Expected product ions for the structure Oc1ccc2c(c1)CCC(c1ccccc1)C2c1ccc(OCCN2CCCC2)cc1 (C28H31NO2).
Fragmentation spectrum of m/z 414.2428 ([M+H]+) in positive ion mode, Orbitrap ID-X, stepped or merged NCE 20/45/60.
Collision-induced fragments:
HIGH (>30%) at m/z 98.0959 414.2423.
MID (5-30%) at m/z 55.0539 56.0492 70.0647 71.0725 91.0538 223.1113.
LOW (<5%) at m/z 44.0492 69.0694 72.0803 96.0803 107.0487 145.0643 192.1376.
